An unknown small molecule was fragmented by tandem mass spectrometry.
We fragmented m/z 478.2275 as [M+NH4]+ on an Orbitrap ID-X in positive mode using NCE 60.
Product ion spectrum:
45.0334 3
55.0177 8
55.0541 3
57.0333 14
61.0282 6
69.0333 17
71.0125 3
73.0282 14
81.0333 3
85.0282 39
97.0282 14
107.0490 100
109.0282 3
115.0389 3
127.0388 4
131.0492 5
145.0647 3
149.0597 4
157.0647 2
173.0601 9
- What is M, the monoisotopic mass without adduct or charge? 460.1945
- Which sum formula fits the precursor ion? C21H36NO11+
- Exercise: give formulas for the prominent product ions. 107.0490 C7H7O+; 97.0282 C5H5O2+; 85.0282 C4H5O2+; 69.0333 C4H5O+; 57.0333 C3H5O+
- State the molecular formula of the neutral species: C21H32O11
- Which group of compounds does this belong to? Fatty acyl glycosides
- Enter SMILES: CC(CCc1ccc(O)cc1)OC1OC(COC2OC(CO)C(O)C2O)C(O)C(O)C1O
- Organisms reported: Betula platyphylla, Betula pendula
